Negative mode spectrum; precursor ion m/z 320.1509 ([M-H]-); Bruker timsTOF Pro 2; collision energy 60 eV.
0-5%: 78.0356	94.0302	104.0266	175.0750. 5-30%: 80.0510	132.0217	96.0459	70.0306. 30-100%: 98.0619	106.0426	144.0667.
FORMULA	C17H23NO5
SMILES	CC(C)Oc1cccc(CC(=O)N2CCCC(O)(C(=O)O)C2)c1
